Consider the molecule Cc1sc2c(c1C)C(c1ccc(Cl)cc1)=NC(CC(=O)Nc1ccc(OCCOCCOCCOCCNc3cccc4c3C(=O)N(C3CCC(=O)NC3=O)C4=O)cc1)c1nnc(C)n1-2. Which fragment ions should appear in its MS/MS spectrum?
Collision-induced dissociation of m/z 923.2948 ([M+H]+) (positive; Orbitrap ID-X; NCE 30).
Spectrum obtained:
strong (>30%): 383.0733
medium (5-30%): 246.0694 341.0621 [C17H14ClN4S+]
weak (<5%): 218.0746 355.0754
